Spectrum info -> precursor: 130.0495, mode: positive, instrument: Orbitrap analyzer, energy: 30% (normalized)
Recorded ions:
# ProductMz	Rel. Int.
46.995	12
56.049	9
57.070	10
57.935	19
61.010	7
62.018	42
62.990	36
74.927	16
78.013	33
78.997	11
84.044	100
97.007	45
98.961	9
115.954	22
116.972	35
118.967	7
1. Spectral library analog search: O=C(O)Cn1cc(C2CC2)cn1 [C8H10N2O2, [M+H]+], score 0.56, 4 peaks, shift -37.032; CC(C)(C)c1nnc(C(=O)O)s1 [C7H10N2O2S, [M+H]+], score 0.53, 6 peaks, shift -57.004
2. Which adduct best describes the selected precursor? [M+H-H2O]+
3. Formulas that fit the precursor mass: C5H9NO4 (-2.5 ppm)
4. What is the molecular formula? C5H9NO4
5. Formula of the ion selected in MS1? C5H8NO3+
6. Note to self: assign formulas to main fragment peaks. 84.044 C4H6NO+; 56.049 C3H6N+
7. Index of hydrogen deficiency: 2
8. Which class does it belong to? Carboxylic acids and derivatives / Amino acids, peptides, and analogues
9. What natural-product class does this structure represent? Amino acids and Peptides; Small peptides
10. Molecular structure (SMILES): C(=O)(O)C(N)CCC(=O)O
